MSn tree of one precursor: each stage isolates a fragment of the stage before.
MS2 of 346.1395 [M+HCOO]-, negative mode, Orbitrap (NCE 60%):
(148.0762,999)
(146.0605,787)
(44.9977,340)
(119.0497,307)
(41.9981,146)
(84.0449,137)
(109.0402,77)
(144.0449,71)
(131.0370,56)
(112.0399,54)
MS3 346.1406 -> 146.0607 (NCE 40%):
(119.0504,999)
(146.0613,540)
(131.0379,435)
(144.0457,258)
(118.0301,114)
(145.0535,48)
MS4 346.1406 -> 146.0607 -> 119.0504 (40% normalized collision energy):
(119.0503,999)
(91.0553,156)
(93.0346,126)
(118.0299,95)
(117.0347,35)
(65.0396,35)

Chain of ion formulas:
C17H20N3O5- -(C8H12N2O4)-> C9H8NO- -(CHN)-> C8H7O-
formula	C16H19N3O3
smiles	CCc1onc(C)c1NC(=O)N1CCc2ccc(O)cc2C1
